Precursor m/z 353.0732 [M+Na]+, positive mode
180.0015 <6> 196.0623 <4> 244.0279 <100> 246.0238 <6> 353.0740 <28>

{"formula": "C17H15FN2O2S", "fragments": "246.0238 C10H8FN2NaOS+; 244.0279 C10H9N2NaO2S+; 180.0015 C7H6FNaOS+", "smiles": "Cc1ccccc1-c1noc(CS(=O)Cc2cccc(F)c2)n1", "name": "5-{[(3-fluorophenyl)methanesulfinyl]methyl}-3-(2-methylphenyl)-1,2,4-oxadiazole", "instrument": "Bruker timsTOF Pro 2", "collision_energy": "20/40/60 eV combined", "ccs": "178.3"}
